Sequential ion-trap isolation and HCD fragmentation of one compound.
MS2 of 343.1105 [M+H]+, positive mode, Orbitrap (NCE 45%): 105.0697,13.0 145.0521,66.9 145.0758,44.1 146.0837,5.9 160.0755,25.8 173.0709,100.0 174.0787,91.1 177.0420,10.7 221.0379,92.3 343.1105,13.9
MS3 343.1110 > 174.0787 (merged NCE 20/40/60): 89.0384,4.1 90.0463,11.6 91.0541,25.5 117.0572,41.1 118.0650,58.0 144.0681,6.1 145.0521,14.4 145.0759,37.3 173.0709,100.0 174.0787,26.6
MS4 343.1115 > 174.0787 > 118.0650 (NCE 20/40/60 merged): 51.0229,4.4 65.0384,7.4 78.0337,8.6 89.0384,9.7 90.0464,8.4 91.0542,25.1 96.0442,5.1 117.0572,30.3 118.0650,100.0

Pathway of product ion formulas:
C18H19N2O3S+ -(C8H9O2S)-> C10H10N2O+ -(C2H2NO)-> C8H8N+
{"formula": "C18H18N2O3S", "smiles": "Cc1cccc(CS(=O)(=O)NCc2ccc(-c3ccco3)nc2)c1"}
